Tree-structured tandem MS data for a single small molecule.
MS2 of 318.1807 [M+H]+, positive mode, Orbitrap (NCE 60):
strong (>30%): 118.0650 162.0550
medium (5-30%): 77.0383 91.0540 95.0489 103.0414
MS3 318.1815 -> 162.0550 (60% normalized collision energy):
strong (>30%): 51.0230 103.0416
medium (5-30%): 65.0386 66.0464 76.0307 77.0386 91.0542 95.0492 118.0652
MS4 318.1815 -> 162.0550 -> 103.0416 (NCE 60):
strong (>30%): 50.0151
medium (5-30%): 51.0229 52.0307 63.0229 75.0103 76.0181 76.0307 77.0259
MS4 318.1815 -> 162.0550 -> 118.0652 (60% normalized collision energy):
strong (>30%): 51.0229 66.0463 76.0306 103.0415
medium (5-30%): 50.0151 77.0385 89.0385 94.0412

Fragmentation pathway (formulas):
C17H24N3O3+ -(C8H16N2O)-> C9H8NO2+ -(C2H3O2)-> C7H5N+
C17H24N3O3+ -(C8H16N2O)-> C9H8NO2+ -(CO2)-> C8H8N+
Deduce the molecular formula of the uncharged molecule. C17H23N3O3. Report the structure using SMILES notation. O=C(C)NC1CCC(NCc2ccc3c(c2)oc(=O)n3C)CC1.
